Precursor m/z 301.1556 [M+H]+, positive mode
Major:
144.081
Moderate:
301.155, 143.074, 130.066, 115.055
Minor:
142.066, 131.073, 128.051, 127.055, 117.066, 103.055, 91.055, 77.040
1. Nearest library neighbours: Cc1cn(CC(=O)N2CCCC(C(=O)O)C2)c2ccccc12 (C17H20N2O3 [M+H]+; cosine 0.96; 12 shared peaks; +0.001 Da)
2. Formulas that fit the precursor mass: C9H22ClFN6O2 (+2.1 ppm), C8H22FN6O3P (+2.7 ppm), C17H20N2O3 (+3.1 ppm); 32 CHNOPSFCl formulas within 10 ppm
3. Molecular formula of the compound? C17H20N2O3
4. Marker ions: 130.066 = indolylmethyl (quinolinium)
5. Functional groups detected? carboxylic acid; amide; benzene ring; indole; pyrrolidine
6. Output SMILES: Cc1cn(CC(=O)N2CCC(C)(C(=O)O)C2)c2ccccc12
7. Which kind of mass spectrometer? Bruker timsTOF Pro 2
8. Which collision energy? stepped 20/40/60 eV
9. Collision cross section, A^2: 170.8
